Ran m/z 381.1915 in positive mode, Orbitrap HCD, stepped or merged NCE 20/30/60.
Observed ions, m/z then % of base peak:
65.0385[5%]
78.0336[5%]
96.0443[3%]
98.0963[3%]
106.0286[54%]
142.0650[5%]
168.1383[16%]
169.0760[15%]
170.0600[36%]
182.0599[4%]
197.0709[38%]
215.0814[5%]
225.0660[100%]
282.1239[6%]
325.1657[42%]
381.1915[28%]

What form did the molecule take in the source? [M+H]+
Neutral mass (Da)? 380.1848
Best-fit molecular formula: C21H24N4O3
Groups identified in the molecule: amide, benzene ring, pyridine
Enter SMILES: CCC(=O)N1CCCN(C(=O)c2cccc(NC(=O)c3cccnc3)c2)CC1
